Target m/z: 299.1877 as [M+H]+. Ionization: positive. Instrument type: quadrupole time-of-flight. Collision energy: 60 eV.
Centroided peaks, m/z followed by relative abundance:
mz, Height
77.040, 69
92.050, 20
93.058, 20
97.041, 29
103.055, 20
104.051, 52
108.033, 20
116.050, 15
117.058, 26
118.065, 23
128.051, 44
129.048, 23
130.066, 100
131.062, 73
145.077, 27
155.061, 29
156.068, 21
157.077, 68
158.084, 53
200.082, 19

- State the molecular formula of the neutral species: C17H22N4O
- Predicted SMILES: Cc1nn(-c2ccccc2)cc1NC(=O)N1CCC(C)(C)C1
- Give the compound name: 3,3-dimethyl-N-(3-methyl-1-phenyl-1H-pyrazol-4-yl)pyrrolidine-1-carboxamide
